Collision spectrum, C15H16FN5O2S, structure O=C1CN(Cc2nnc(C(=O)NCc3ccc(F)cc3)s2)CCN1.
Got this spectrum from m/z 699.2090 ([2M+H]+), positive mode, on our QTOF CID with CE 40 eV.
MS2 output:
113.071(1.00) / 85.076(0.22) / 109.047(0.10) / 109.044(0.09)
Ion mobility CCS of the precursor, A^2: 237.0
